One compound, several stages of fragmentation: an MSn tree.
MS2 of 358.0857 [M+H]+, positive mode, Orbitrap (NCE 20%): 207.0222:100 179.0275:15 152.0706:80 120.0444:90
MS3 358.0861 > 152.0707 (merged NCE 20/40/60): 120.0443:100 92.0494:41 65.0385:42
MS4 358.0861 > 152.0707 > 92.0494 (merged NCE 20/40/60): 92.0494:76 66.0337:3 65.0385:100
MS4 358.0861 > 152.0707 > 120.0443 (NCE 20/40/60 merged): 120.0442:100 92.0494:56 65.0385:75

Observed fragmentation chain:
C17H16N3O4S+ -(C9H6N2O2S)-> C8H10NO2+ -(C2H4O2)-> C6H6N+
C17H16N3O4S+ -(C9H6N2O2S)-> C8H10NO2+ -(CH4O)-> C7H6NO+
formula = C17H15N3O4S
smiles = COC(=O)c1ccccc1NC(=O)CSc1[nH]c(=O)cc(C)c1C#N
name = methyl 2-({[(3-cyano-4-methyl-6-oxo-1,6-dihydro-2-pyridinyl)sulfanyl]acetyl}amino)benzoate
